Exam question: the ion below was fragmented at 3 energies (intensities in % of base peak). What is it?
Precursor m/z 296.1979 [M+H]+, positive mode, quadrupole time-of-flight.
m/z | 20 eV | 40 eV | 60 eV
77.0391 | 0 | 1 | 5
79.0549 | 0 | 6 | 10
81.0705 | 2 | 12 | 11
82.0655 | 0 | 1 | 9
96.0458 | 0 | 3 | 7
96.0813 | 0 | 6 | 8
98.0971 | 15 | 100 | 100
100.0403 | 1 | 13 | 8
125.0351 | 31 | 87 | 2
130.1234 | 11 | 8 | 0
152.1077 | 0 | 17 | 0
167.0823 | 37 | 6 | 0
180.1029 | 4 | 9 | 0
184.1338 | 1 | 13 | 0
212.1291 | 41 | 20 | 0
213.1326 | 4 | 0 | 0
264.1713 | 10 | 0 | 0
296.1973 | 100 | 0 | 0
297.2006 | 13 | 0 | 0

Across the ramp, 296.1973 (C15H26N3O3+) is the base peak at the low end and 98.0971 (C6H12N+) at the high end.
Formula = C15H25N3O3
Smiles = COC1CN(C(=O)CCc2nc(C(C)C)no2)CCC1C
